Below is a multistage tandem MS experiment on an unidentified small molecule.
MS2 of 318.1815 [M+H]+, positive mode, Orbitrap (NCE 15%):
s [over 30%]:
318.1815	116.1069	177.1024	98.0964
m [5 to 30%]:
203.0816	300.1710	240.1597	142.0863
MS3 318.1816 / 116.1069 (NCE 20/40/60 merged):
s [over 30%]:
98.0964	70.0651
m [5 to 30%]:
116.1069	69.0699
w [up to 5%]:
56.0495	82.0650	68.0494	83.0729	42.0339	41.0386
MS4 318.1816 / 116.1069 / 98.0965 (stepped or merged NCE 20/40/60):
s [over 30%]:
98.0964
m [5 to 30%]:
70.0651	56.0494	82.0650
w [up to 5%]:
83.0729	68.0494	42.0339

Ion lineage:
C17H24N3O3+, minus C11H10N2O2 gives C6H14NO+, minus H2O gives C6H12N+
Formula: C17H23N3O3
Smiles: CC1(O)CCCN(C(=O)NC2CCN(c3ccccc3)C2=O)C1
